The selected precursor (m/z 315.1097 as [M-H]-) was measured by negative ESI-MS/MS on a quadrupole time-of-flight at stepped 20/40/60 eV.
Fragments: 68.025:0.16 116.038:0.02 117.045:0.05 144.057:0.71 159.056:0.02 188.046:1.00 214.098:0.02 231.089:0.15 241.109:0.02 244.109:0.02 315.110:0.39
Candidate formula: C15H16N4O4
Structure, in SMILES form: C(=O)(O)CC1CN(C(=O)c2cccc(-n3cncn3)c2)CCO1
